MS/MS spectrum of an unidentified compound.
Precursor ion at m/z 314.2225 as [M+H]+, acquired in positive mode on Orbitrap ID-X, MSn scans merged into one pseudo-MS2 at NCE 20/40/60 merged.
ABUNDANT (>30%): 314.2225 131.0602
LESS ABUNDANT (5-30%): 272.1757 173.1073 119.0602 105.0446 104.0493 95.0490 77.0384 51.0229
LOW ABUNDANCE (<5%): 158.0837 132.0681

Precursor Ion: C19H28N3O+
Formula: C19H27N3O
Rdbe: 8
Smiles: CCCn1cnc2cc(CNC(=O)CCC3CCCC3)ccc21
Name: 3-CYCLOPENTYL-N-[(1-PROPYL-1H-1,3-BENZODIAZOL-5-YL)METHYL]PROPANAMIDE
